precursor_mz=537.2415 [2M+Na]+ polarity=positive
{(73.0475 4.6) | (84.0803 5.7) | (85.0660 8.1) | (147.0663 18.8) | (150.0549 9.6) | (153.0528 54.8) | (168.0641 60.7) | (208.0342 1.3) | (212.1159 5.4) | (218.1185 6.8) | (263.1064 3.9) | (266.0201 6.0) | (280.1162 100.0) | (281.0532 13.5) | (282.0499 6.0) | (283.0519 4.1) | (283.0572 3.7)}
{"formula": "C12H19NO5", "precursor_ion": "C24H38N2NaO10+", "rdbe": "4", "smiles": "CC1(C(=O)N2CCCC(O)(C(=O)O)C2)CCCO1", "name": "3-hydroxy-1-(2-methyloxolane-2-carbonyl)piperidine-3-carboxylic acid", "instrument": "Bruker timsTOF Pro 2", "collision_energy": "60 eV", "ccs": "216.0"}
